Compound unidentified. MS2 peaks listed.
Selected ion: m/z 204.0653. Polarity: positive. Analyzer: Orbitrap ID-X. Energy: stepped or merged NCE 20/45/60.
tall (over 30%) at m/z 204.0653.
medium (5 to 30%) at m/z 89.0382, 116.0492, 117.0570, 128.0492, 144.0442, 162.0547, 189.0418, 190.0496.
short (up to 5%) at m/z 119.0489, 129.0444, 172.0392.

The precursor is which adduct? [M+H]+. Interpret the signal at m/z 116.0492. C8H6N+. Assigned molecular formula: C11H9NO3. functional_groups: carboxylic acid, methoxy, benzene ring, pyridine. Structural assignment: COc1cc(C(=O)O)c2ccccc2n1. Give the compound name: 2-methoxyquinoline-4-carboxylic acid.
